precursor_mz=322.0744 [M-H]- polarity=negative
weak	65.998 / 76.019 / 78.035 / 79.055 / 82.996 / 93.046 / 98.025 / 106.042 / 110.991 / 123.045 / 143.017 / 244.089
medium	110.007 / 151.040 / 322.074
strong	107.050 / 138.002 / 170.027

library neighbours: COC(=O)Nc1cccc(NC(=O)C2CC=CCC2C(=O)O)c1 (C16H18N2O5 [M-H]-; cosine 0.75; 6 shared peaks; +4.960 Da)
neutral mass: 323.0827
formula: C15H17NO5S
smiles: COC(=O)c1cc(C)sc1NC(=O)C1CC=CCC1C(=O)O
instrument: Orbitrap ID-X, MSn scans merged into one pseudo-MS2
collision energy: stepped or merged NCE 15/20/30/40/60
